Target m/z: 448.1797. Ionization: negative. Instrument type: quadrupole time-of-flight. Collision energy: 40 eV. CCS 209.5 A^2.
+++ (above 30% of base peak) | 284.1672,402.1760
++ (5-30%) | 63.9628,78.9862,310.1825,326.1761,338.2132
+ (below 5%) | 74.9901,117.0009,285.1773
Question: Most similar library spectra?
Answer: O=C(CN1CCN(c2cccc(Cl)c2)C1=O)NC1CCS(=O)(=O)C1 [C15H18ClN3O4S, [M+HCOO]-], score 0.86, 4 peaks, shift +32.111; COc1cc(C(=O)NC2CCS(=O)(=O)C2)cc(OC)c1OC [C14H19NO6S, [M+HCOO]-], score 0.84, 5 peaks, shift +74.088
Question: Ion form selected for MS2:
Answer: [M+HCOO]-
Question: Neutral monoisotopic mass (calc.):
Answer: 403.1817
Question: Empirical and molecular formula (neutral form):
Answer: C22H29NO4S
Question: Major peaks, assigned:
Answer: 402.1760 C22H28NO4S-; 284.1672 C18H22NO2-; 78.9862 CH3O2S-
Question: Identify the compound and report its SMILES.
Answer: COc1ccc(C23CC4CC(CC(C(=O)NC5CCS(=O)(=O)C5)(C4)C2)C3)cc1
